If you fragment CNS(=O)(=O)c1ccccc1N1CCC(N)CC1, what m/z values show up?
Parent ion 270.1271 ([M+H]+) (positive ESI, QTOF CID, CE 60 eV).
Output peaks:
77.040 100
80.050 38
91.055 25
92.050 27
104.050 16
109.011 26
115.055 16
117.058 48
149.030 17
150.038 27
156.082 20
186.038 22
